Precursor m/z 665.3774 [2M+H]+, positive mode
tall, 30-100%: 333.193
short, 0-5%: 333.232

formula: C17H24N4O3
precursor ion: C34H49N8O6+
rdbe: 8
instrument: Bruker timsTOF Pro 2
collision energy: 20 eV
ccs: 250.9
